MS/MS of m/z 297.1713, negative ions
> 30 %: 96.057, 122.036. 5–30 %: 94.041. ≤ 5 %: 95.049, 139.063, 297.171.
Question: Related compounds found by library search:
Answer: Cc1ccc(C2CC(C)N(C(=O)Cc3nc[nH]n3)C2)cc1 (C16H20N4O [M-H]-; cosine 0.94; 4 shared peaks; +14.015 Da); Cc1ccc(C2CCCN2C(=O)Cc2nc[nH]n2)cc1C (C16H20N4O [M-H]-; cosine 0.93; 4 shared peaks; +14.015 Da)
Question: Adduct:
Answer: [M-H]-
Question: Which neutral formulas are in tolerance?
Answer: C17H30S2 (-1.1 ppm), C13H27FO6 (-2.0 ppm), C17H22N4O (-2.6 ppm), C16H27ClN2O (-8.8 ppm); 16 CHNOPSFCl formulas within 10 ppm
Question: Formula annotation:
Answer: C17H22N4O
Question: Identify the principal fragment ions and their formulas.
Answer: 122.036 C5H4N3O-; 96.057 C4H6N3-; 95.049 C6H7O-; 94.041 C4H4N3-
Question: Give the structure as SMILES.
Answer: Cc1n[nH]c(CC(=O)N2CCCC2c2cccc(C)c2C)n1
Question: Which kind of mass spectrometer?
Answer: Bruker timsTOF Pro 2
Question: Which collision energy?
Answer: 40 eV
Question: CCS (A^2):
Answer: 176.2
